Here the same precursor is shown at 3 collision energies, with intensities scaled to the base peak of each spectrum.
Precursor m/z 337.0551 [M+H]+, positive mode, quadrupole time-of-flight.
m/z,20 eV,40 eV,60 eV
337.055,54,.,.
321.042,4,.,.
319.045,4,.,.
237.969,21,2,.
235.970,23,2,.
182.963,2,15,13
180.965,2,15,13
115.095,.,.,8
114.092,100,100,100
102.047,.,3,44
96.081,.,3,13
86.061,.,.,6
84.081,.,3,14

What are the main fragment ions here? 235.970 C10H7BrNO+, 114.092 C6H12NO+, 96.081 C6H10N+, 84.081 C5H10N+
What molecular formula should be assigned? C15H17BrN2O2
Putative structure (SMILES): OC1CCCN(Cc2ncc(-c3ccccc3Br)o2)C1
